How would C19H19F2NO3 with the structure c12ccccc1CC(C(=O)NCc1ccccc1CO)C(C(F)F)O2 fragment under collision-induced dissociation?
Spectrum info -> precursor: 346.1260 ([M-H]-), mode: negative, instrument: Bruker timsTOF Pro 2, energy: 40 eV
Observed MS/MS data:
mass/charge	93.0341	104.0511	115.0551	116.0502	117.0349	119.0506	132.0458	134.0615	143.0505	145.0661	182.0603	185.0478	198.0571
Height	2	7	3	2	3	4	4	20	100	4	3	4	3
CCS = 180.2
